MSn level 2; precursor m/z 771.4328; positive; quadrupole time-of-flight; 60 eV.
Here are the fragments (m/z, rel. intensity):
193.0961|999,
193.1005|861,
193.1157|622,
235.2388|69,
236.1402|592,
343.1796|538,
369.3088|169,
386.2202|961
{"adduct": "[2M+H]+", "formula": "C20H27N5O3", "groups": "amide; methoxy; aniline nitrogen; pyridine; piperazine; pyrazole", "smiles": "c1(OC)ccc(N2CCN(C(=O)c3nn(C)c4c3CC(C)OC4C)CC2)nc1"}
